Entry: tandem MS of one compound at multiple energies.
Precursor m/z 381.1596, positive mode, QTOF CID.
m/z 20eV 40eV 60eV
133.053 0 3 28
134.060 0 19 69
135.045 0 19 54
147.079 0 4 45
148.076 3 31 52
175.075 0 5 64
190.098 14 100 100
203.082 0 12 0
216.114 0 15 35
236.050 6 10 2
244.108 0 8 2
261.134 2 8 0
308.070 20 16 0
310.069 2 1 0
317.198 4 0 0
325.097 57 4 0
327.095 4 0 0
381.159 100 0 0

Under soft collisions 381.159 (C17H25N4O4S+) leads; under hard collisions 190.098 (C10H12N3O+) leads.
Adduct	[M+H]+
Formula	C17H24N4O4S
Smiles	COc1ccc(-c2nnc(S(=O)(=O)C(C)C(=O)NC(C)(C)C)n2C)cc1
Name	N-tert-butyl-2-{[5-(4-methoxyphenyl)-4-methyl-4H-1,2,4-triazol-3-yl]sulfonyl}propanamide
